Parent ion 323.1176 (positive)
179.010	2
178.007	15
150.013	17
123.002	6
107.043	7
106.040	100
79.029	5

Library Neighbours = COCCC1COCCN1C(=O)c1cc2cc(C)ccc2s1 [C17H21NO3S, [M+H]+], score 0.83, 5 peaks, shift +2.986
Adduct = [M+H]+
Neutral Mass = 322.1100
Formula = C14H18N4O3S
Smiles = C(OC)C1CC(OC)CN1C(=O)c1csc(-c2ncc[nH]2)n1
Instrument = Bruker timsTOF Pro 2
Collision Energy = 60 eV
Ccs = 172.5
